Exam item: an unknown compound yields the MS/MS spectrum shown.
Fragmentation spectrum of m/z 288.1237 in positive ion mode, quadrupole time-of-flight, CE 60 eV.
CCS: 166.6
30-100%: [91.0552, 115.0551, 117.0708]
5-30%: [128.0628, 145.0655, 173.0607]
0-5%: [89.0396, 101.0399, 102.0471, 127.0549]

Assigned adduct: [M+H]+. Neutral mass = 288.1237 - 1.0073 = 287.1164 Da.
30 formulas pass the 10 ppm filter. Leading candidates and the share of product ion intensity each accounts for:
C7H19FN5O4P +1.9 ppm, 97%
C16H17NO4 +2.3 ppm, 99%
C7H22N5O3PS -5.8 ppm, 100%
C10H18N5O3P +5.9 ppm, 99%
C9H14FN7O3 +7.7 ppm, 99%
Parsimony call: C16H17NO4 (+2.3 ppm, RDBE 9) beats C7H22N5O3PS, which covers the fragments equally but needs more heteroatom kinds.
So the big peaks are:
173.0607 C11H9O2+, loss of C5H9NO2
145.0655 C10H9O+, loss of C6H9NO3
128.0628 C10H8+, loss of C6H10NO4
127.0549 C10H7+, loss of C6H11NO4
117.0708 C9H9+, loss of C7H9NO4
115.0551 C9H7+, loss of C7H11NO4
102.0471 C8H6+, loss of C8H12NO4
Cleavage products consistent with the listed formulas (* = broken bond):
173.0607 *C(=O)c1oc2c(C)cccc2c1C
145.0655 *c1oc2c(C)cccc2c1C
Match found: C16H17NO4 / Cc1c(C(=O)N2CCC(C(=O)O)C2)oc2c(C)cccc12
The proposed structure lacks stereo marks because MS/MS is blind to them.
